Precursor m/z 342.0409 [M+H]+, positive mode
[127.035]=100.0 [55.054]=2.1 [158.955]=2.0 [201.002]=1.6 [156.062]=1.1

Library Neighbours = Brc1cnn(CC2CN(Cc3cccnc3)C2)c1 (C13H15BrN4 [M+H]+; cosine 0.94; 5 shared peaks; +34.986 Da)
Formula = C14H14BrF2N3
Fragments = 127.035 C7H5F2+
Groups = tertiary amine; benzene ring; pyrazole; aryl fluoride; aryl bromide
Name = 4-bromo-1-({1-[(3,4-difluorophenyl)methyl]azetidin-3-yl}methyl)-1H-pyrazole
Smiles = Fc1ccc(CN2CC(Cn3cc(Br)cn3)C2)cc1F
Instrument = Orbitrap ID-X
Collision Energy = NCE 60
